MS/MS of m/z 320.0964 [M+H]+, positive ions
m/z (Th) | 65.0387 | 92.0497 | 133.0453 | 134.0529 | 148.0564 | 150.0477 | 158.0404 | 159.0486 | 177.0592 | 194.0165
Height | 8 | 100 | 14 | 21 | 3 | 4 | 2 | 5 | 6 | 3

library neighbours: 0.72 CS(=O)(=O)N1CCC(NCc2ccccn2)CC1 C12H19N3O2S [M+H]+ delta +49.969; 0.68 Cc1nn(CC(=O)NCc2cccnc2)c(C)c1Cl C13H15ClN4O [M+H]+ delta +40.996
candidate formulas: C16H15ClFN3O (+1.1 ppm), C8H19ClFN5O3S (+3.2 ppm), C12H17NO9 (-3.8 ppm), C9H14FN7O3S (+8.9 ppm), C7H16F3N7S2 (+9.6 ppm); 55 CHNOPSFCl formulas within 10 ppm
formula: C16H15ClFN3O
fragments: 134.0529 C9H7F+; 133.0453 C9H6F+; 92.0497 C6H6N+
groups: urea; benzene ring; pyridine; aryl fluoride; aryl chloride
smiles: O=C(NCc1ccccn1)N1CCc2c(Cl)cc(F)cc2C1
instrument: Bruker timsTOF Pro 2
collision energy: 60 eV
ccs: 174.4
